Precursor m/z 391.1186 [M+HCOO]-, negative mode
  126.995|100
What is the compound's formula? C17H19ClN4O2
Determine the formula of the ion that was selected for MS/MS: C18H20ClN4O4-
Proposed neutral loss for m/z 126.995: C12H16N4O3
Which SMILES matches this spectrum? O=C(COc1ccccc1Cl)NCC1CCCN1c1cccnn1
Which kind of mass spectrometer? Bruker timsTOF Pro 2
Which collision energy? 60 eV
Collision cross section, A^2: 192.3
